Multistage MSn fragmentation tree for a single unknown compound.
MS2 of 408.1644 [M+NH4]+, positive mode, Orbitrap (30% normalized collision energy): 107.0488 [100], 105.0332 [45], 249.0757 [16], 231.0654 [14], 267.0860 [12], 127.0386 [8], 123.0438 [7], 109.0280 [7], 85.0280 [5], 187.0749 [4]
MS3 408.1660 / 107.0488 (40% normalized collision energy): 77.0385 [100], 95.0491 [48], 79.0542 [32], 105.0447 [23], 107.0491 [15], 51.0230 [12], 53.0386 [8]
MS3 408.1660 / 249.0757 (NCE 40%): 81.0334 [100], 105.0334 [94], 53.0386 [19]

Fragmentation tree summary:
C20H26NO8+, minus C13H19NO7 gives C7H7O+
C20H26NO8+, minus C7H13NO3 gives C13H13O5+
1. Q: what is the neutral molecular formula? C20H22O8
2. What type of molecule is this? Carbohydrates and carbohydrate conjugates
3. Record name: Populin
4. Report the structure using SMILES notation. c1cccc(C(=O)OCC2OC(Oc3ccccc3CO)C(O)C(O)C2O)c1
